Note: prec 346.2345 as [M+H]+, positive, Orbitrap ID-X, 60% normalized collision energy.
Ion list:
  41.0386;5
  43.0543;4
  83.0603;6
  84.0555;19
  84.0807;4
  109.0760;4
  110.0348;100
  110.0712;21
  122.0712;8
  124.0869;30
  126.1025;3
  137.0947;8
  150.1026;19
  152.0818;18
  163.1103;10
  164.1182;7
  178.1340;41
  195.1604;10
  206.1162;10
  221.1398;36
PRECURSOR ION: C17H28N7O+
FORMULA: C17H27N7O
RDBE: 8
SMILES: CCCn1nccc1NC(=O)NC1CCCN(c2cc(C)nn2C)C1
